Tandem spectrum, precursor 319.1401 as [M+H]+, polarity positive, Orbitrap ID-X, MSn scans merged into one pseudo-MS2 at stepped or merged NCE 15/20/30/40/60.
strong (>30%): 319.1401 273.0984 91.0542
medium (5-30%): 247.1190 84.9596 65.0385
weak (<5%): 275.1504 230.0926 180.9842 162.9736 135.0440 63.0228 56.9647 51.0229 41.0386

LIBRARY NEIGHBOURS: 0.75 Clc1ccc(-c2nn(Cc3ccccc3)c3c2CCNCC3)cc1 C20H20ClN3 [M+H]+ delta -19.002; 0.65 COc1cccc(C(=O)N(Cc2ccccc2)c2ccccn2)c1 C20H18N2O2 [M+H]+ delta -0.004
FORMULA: C15H18N4O4
FRAGMENTS: 273.0984 C13H13N4O3+, 247.1190 C12H15N4O2+, 91.0542 C7H7+
SMILES: CCOC(=O)N(C)c1c(N)n(Cc2ccccc2)c(=O)[nH]c1=O
